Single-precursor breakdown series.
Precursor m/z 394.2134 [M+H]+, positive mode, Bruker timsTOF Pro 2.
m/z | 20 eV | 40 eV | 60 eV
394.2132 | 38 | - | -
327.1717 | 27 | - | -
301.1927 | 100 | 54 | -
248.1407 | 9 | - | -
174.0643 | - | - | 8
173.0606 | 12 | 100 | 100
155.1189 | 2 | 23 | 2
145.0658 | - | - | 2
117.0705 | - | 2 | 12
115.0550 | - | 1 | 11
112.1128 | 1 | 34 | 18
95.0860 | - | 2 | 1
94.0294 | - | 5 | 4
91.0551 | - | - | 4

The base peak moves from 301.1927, C18H25N2O2+, at the lowest energy to 173.0606, C11H9O2+, at the highest.
Peak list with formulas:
327.1717 C19H23N2O3+; 301.1927 C18H25N2O2+; 173.0606 C11H9O2+; 155.1189 C8H15N2O+; 117.0705 C9H9+; 115.0550 C9H7+; 112.1128 C7H14N+
What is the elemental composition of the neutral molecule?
C23H27N3O3
Structure, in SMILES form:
Cc1c(C(=O)NCCC2CCCN(C(=O)c3ccc[nH]3)C2)oc2c(C)cccc12
